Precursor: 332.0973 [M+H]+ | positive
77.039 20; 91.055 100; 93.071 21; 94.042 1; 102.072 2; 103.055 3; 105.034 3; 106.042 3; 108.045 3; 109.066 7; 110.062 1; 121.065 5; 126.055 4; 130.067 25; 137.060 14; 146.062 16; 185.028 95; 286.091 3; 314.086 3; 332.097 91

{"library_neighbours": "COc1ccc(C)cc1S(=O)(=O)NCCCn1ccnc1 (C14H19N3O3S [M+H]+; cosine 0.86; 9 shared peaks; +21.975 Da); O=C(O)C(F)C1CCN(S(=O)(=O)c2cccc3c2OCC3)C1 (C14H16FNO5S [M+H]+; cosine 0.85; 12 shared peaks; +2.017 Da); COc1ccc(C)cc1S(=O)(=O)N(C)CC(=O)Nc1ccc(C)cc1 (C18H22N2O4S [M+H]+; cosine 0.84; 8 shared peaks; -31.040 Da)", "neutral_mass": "331.0890", "formula": "C14H18FNO5S", "precursor_ion": "C14H19FNO5S+", "fragments": "130.067 C6H9FNO+; 93.071 C4H10FO+; 91.055 C4H8FO+", "smiles": "COc1ccc(C)cc1S(=O)(=O)N1CCC(C(F)C(=O)O)C1", "instrument": "Bruker timsTOF Pro 2", "collision_energy": "20/40/60 eV combined", "ccs": "166.9"}
